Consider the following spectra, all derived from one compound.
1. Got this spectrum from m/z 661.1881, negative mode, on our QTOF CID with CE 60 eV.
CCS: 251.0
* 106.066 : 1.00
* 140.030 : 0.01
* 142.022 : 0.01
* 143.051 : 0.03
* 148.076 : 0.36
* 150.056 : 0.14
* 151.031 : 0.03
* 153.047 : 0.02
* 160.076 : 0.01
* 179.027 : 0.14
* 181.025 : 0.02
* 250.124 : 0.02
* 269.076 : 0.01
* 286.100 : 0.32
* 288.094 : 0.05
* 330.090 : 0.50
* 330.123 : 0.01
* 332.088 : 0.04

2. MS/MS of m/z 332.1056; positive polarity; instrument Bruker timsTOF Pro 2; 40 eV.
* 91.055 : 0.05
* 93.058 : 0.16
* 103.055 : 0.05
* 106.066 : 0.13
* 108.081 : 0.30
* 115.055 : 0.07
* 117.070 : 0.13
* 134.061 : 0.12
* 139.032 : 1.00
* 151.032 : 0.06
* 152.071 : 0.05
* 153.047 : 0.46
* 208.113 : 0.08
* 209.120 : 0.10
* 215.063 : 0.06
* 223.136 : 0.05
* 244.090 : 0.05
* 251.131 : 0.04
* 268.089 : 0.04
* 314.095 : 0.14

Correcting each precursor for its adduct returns 331.0977 from 661.1881 as [2M-H]-, 331.0983 from 332.1056 as [M+H]+.
{"formula": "C18H18ClNO3", "fragments": "from the [2M-H]- precursor, 330.090 C18H17ClNO3-, 286.100 C17H17ClNO-, 150.056 C8H8NO2-, 148.076 C9H10NO-, 106.066 C7H8N-", "smiles": "Cc1ccc(CCC(=O)Nc2cc(C(=O)O)ccc2C)cc1Cl"}
